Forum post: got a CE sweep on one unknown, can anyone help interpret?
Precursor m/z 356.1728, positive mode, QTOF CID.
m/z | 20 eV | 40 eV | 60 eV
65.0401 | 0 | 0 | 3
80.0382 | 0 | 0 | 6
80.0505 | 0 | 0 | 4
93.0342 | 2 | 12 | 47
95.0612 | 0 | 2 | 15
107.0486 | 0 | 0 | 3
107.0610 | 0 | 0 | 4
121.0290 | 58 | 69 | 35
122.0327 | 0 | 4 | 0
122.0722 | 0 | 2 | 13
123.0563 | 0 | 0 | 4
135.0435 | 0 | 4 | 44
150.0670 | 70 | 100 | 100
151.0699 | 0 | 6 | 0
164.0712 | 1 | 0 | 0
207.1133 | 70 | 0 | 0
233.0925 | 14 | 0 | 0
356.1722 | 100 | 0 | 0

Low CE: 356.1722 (C18H22N5O3+) most intense. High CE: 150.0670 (C7H8N3O+) most intense.
Adduct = [M+H]+
Formula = C18H21N5O3
Smiles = CCc1ncc(NC(=O)N2CCN(C(=O)c3cccc(O)c3)CC2)cn1
